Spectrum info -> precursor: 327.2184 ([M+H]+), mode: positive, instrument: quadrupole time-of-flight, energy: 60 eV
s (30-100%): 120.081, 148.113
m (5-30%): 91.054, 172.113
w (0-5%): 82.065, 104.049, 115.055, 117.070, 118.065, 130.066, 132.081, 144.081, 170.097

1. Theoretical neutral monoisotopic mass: 326.2107
2. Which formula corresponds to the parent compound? C19H26N4O
3. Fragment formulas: 172.113 C12H14N+; 170.097 C12H12N+; 148.113 C10H14N+; 144.081 C10H10N+; 132.081 C9H10N+; 130.066 C9H8N+; 120.081 C8H10N+; 91.054 C7H7+
4. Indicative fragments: 91.054 = benzyl/tropylium
5. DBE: 9
6. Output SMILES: CCN(C)C(C(=O)N1CCCC1Cn1cccn1)c1ccccc1
7. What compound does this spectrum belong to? 2-[ethyl(methyl)amino]-2-phenyl-1-{2-[(1H-pyrazol-1-yl)methyl]pyrrolidin-1-yl}ethan-1-one
